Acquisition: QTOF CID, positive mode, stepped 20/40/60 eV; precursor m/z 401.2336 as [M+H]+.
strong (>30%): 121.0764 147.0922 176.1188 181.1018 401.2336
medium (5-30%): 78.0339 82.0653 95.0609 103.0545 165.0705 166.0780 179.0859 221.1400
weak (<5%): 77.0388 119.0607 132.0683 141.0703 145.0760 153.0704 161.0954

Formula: C25H28N4O
Smiles: O=C(CN1CCN(c2ccccn2)CC1)NC(Cc1ccccc1)c1ccccc1
